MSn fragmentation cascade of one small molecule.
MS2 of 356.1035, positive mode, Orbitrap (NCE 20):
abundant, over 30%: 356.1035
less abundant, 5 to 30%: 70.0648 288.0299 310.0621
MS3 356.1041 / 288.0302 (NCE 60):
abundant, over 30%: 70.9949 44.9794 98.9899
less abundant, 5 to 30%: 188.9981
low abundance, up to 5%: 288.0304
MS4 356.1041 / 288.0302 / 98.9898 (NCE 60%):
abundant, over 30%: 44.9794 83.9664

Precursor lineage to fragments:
C16H17F3N3OS+, minus CH9FN2 gives C15H8F2NOS+
Which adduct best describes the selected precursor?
[M+H]+
Identify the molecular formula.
C16H16F3N3OS
Can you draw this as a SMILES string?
Cc1sc(-c2ccc(C(F)(F)F)cc2)nc1C(=O)N1CCC(N)C1
